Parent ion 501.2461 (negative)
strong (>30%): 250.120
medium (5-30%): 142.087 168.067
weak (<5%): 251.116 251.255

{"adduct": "[2M-H]-", "neutral_mass": "251.1270", "formula": "C12H17N3O3", "fragments": "250.120 C12H16N3O3-; 168.067 C8H10NO3-; 142.087 C7H12NO2-", "smiles": "Cc1[nH]ncc1C(=O)NC1CCC(C(=O)O)CC1", "instrument": "Bruker timsTOF Pro 2", "collision_energy": "40 eV", "ccs": "223.1"}
